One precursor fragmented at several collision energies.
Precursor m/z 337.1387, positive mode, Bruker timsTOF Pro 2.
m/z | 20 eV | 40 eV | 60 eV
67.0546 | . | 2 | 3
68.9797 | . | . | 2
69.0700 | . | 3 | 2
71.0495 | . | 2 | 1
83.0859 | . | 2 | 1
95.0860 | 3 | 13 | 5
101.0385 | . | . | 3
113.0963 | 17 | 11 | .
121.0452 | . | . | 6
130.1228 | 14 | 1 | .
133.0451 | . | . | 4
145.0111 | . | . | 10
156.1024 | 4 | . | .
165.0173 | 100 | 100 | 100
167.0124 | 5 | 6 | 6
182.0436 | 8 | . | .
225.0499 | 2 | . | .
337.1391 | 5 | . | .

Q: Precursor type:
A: [M+H]+
Q: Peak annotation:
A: 165.0173 C9H6FS+, 145.0111 C9H5S+, 130.1228 C7H16NO+, 113.0963 C7H13O+, 95.0860 C7H11+
Q: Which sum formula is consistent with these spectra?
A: C17H21FN2O2S
Q: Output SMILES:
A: CC(NC(=O)NCc1cc2cc(F)ccc2s1)C1CCOCC1
